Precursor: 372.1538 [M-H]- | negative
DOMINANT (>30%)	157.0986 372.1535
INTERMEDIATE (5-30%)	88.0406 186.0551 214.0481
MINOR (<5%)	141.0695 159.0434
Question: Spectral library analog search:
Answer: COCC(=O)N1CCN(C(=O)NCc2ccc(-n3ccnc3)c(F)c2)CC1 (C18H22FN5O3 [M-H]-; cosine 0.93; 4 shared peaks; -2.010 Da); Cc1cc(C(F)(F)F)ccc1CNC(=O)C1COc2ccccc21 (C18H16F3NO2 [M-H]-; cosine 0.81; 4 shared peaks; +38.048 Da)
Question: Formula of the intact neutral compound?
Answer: C17H22F3N3O3
Question: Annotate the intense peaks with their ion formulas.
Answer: 214.0481 C10H7F3NO-; 159.0434 C8H6F3-; 157.0986 C7H13N2O2-; 88.0406 C3H6NO2-
Question: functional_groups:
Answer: amide; methoxy; urea; benzene ring; piperazine; trifluoromethyl
Question: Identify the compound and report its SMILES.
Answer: COCC(=O)N1CCN(C(=O)NCc2ccc(C(F)(F)F)cc2C)CC1
Question: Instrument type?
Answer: Bruker timsTOF Pro 2
Question: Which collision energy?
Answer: 20/40/60 eV combined
Question: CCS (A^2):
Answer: 191.4
